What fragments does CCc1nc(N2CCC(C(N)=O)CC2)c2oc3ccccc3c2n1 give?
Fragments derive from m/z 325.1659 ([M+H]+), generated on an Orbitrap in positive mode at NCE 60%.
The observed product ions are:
MEDIUM, 5-30%: m/z 69.0697 / 84.0806 / 112.0755 / 132.0443 / 159.0550 / 197.0708 / 198.0786 / 199.0864 / 227.1053 / 308.1392
STRONG, 30-100%: m/z 160.0391 / 214.0974 / 226.0975 / 252.1131 / 280.1444 / 325.1657
